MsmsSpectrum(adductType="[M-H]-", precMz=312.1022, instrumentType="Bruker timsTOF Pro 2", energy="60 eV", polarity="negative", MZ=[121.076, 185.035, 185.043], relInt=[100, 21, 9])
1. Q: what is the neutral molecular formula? C13H19N3O4S
2. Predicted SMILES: CC1CN(S(=O)(=O)c2ccc(N(C)C)nc2)CC1C(=O)O
3. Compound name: rac-(3R,4R)-1-{[6-(dimethylamino)pyridin-3-yl]sulfonyl}-4-methylpyrrolidine-3-carboxylic acid
